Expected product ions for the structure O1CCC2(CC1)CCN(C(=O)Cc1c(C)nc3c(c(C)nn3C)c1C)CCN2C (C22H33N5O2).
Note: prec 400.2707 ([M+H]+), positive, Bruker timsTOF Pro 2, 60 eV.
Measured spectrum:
S (30-100%): 188.1187,216.1135. M (5-30%): 174.1029. W (0-5%): 81.0705,144.0811,146.0981,173.0941,175.1110,190.1321,259.1557.
Collision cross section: 204.5
